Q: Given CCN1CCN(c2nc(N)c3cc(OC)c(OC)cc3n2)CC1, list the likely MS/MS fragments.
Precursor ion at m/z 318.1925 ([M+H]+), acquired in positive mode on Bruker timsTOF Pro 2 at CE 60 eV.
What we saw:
mz:174.091 ab:125, mz:177.068 ab:85, mz:188.047 ab:77 (C9H6N3O2+), mz:203.094 ab:226 (C10H11N4O+), mz:204.083 ab:89, mz:229.081 ab:117, mz:231.088 ab:999 (C11H11N4O2+), mz:257.104 ab:114 (C13H13N4O2+)
Collision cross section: 181.2
